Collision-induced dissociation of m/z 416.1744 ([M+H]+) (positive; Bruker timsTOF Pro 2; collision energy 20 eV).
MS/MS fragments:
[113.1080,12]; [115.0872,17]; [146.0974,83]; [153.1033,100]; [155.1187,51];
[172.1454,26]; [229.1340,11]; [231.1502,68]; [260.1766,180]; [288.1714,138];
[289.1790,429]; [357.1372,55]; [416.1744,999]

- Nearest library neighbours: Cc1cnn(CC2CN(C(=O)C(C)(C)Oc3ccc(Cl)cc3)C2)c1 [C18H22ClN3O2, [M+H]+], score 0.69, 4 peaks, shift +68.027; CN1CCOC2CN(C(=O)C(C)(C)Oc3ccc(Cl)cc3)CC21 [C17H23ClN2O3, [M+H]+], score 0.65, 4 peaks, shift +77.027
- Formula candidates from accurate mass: C22H26ClN3O3 (+2.1 ppm), C17H31F2NO4S2 (+2.1 ppm), C23H21N5O3 (+6.5 ppm), C18H22ClN9O (+8.5 ppm); 124 CHNOPSFCl formulas within 10 ppm
- Molecular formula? C22H26ClN3O3
- Major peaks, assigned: 288.1714 C16H22N3O2+; 260.1766 C15H22N3O+; 153.1033 C8H13N2O+
- Which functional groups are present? amide, tertiary amine, benzene ring, piperidine, aryl chloride
- Translate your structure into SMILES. CNC(=O)CN1CCC(NC(=O)C(Oc2ccc(Cl)cc2)c2ccccc2)CC1
